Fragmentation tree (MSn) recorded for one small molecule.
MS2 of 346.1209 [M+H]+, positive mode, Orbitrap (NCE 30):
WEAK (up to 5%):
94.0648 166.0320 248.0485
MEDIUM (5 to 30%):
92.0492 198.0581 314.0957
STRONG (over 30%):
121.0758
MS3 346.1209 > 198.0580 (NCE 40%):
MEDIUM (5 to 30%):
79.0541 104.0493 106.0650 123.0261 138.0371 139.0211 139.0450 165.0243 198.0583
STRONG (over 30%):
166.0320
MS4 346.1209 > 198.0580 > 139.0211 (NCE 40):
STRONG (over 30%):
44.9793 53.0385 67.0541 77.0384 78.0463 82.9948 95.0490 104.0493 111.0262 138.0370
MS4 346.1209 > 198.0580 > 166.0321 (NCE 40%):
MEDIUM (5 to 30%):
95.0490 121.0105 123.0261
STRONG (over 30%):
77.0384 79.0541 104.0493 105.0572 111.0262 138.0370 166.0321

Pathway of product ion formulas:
C17H20N3O3S+ -(C8H8N2O)-> C9H12NO2S+ -(C2H5NO)-> C7H7OS+
C17H20N3O3S+ -(C8H8N2O)-> C9H12NO2S+ -(CH4O)-> C8H8NOS+
Formula	C17H19N3O3S
Smiles	COC(=O)c1c(NC(=O)CNCc2cccnc2)sc2c1CCC2
